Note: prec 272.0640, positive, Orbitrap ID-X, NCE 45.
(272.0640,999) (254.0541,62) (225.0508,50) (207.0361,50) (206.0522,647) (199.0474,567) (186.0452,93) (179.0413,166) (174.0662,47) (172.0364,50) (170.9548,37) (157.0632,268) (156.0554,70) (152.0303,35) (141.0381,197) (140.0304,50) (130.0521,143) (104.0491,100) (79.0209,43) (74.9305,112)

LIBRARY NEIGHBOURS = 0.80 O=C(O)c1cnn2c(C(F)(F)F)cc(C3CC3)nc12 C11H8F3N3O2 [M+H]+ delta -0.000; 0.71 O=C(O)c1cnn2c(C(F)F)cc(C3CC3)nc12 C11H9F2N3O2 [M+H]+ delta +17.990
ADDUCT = [M+H]+
CANDIDATE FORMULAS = C11H8F3N3O2 (-0.5 ppm), C16H11ClFN (+1.2 ppm), C7H14ClN3O6 (-1.4 ppm), C9H19ClNO2PS (+1.7 ppm); 18 CHNOPSFCl formulas within 5 ppm
FORMULA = C11H8F3N3O2
FRAGMENTS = 254.0541 C11H7F3N3O+; 225.0508 C10H6F3N3+; 206.0522 C10H6F2N3+; 186.0452 C10H5FN3+; 174.0662 C9H8N3O+; 157.0632 C9H7N3+; 156.0554 C9H6N3+
NEUTRAL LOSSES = H2O (water) to 254.0541
SMILES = c12cc(C(=O)O)nn1c(C(F)(F)F)cc(C1CC1)n2
